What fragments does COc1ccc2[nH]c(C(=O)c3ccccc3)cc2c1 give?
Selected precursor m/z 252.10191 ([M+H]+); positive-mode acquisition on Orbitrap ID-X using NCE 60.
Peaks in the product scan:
Product m/z, int, annotation
53.03836, 4, 
77.03825, 14, C6H5+
95.04878, 88, 
105.03313, 100, C7H5O+
